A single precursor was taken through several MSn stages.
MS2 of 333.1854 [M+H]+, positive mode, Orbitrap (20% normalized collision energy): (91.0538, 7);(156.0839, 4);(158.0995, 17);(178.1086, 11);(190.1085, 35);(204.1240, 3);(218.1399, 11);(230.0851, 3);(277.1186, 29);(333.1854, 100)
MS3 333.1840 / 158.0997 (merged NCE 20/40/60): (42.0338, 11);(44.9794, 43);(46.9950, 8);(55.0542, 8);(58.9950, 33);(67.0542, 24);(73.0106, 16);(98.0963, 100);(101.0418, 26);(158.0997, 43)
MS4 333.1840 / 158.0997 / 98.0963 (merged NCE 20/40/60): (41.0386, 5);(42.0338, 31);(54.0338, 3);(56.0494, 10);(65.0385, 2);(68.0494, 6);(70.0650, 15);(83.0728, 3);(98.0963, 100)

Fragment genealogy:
C16H25N6S+, minus C8H9N5 gives C8H16NS+, minus C2H4S gives C6H12N+
- Molecular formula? C16H24N6S
- Elucidated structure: Cn1cnc2c(N3CCCN(C4CCSCC4)CC3)ncnc21
